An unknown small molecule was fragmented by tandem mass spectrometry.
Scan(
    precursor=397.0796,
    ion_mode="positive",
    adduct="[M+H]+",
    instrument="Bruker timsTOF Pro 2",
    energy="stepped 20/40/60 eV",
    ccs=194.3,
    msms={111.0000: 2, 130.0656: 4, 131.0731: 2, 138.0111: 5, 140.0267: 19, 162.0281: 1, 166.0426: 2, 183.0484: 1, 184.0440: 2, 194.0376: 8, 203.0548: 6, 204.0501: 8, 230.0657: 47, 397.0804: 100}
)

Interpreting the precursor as [M+H]+ gives M = 397.0796 - 1.0073, i.e. 396.0723 Da.
Accurate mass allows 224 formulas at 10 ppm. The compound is C16H12ClF3N6O (+2.5 ppm, 12 rings plus double bonds).
Key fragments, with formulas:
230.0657 C8H7F3N5+, loss of C8H6ClNO
194.0376 C10H9ClNO+, loss of C6H4F3N5
140.0267 C7H7ClN+, loss of C9H6F3N5O
130.0656 C9H8N+, loss of C7H5ClF3N5O
Confirmed: O=C1C(Nc2cc(C(F)(F)F)nc3ncnn23)CCN1c1ccc(Cl)cc1 (C16H12ClF3N6O).
